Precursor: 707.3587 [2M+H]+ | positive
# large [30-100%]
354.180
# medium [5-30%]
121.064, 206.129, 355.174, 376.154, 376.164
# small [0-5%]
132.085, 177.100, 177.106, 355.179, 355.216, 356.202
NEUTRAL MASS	353.1739
FORMULA	C20H23N3O3
SMILES	COc1ccccc1CC(=O)NCC1CC(=O)N(C)C1c1ccncc1
INSTRUMENT	Bruker timsTOF Pro 2
COLLISION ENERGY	stepped 20/40/60 eV
